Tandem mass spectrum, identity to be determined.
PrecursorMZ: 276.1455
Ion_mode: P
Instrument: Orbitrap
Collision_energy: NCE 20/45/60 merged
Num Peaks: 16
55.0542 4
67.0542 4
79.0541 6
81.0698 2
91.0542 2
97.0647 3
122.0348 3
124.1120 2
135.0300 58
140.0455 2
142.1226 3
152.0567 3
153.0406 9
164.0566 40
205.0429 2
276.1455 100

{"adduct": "[M+H]+", "formula": "C13H17N5O2", "smiles": "c12nc(N3CCC4(CCCOC4)C3)[nH]c(=O)c1cn[nH]2"}
